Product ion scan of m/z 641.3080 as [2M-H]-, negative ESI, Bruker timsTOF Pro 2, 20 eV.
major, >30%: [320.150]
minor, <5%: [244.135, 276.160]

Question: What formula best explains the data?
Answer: C17H23NO5
Question: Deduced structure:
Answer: COc1c(C)cc(C(=O)N2CC(OC)CC2CC(=O)O)cc1C
